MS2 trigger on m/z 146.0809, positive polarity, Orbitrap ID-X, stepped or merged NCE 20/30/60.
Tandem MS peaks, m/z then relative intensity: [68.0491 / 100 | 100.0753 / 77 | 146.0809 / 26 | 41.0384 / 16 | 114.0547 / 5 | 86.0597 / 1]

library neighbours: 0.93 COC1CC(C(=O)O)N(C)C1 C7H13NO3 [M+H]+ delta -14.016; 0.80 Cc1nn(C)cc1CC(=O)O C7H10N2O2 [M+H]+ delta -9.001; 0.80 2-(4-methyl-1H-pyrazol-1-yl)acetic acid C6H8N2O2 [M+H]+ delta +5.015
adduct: [M+H]+
formula: C6H11NO3
fragments: 114.0547 C5H8NO2+, 100.0753 C5H10NO+, 68.0491 C4H6N+, 41.0384 C3H5+
groups: carboxylic acid, methoxy, secondary amine, pyrrolidine
smiles: C1(C(=O)O)CC(OC)CN1
name: (2s,4r)-4-methoxyproline
